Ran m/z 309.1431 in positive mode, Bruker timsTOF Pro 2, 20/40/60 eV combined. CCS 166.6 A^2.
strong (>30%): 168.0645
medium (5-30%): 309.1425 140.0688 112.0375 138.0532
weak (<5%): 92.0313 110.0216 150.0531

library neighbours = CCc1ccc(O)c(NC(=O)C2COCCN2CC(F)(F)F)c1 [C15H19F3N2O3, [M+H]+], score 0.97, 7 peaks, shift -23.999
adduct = [M+H]+
neutral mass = 308.1348
formula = C13H19F3N2O3
fragments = 168.0645 C8H10NO3+; 140.0688 C5H9F3N+; 138.0532 C5H7F3N+; 112.0375 C3H5F3N+; 92.0313 C3H4F2N+
rdbe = 4
smiles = O=C(NC1CC2CCC1O2)C1COCCN1CC(F)(F)F
